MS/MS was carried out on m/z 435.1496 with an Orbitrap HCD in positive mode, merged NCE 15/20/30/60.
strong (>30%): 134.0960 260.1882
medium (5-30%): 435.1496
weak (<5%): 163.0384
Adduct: [M+H]+
Formula: C22H27ClN2O3S
Fragments: 260.1882 C16H24N2O+, 134.0960 C9H12N+
Name: 2-{[(4-chlorophenyl)sulfonyl]-3,4-dimethylanilino}-N-cyclohexylacetamide
Smiles: Cc1ccc(N(CC(=O)NC2CCCCC2)S(=O)(=O)c2ccc(Cl)cc2)cc1C
